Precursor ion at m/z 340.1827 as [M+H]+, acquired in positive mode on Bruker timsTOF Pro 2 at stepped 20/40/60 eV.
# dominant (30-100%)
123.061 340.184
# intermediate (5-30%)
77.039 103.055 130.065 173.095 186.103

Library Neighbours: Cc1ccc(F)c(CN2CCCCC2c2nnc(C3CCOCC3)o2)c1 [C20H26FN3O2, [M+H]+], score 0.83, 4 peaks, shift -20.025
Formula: C20H22FN3O
Fragments: 186.103 C11H12N3+, 123.061 C8H8F+, 103.055 C8H7+, 77.039 C6H5+
Rdbe: 11
Smiles: Cc1ccccc1-c1cc(NCc2cccc(C)c2F)n(CCO)n1
